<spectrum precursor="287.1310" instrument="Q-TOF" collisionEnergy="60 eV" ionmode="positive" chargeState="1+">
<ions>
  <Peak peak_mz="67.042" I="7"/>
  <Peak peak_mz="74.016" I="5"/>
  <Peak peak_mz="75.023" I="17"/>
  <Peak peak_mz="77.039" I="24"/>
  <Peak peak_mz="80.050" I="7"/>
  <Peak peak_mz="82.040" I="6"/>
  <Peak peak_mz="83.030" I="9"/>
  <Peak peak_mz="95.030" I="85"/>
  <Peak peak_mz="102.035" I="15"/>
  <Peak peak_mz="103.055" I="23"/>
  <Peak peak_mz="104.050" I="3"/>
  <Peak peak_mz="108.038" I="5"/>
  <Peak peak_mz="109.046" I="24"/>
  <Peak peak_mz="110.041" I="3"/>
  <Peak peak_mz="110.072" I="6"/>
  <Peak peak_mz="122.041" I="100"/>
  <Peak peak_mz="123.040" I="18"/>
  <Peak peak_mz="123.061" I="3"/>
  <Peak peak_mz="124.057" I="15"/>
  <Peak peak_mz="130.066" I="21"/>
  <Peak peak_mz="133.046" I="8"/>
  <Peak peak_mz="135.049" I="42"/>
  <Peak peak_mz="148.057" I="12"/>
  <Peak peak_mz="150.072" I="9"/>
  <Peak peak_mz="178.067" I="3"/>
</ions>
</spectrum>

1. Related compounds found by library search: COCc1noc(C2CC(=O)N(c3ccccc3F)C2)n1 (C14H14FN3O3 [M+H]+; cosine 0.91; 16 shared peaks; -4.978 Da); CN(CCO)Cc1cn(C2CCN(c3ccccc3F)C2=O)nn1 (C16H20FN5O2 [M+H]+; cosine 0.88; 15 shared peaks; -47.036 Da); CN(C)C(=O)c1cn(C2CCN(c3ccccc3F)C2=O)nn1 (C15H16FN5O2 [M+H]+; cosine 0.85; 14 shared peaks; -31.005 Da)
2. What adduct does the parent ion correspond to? [M+H]+
3. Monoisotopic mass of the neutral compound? 286.1230
4. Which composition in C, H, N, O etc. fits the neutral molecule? C15H15FN4O
5. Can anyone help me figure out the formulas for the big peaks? 148.057 C9H7FN+; 135.049 C8H6FN+; 124.057 C7H7FN+; 122.041 C7H5FN+; 109.046 C7H6F+; 95.030 C6H4F+; 77.039 C6H5+; 75.023 C6H3+
6. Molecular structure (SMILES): O=C1C(n2cc(C3CC3)nn2)CCN1c1ccccc1F
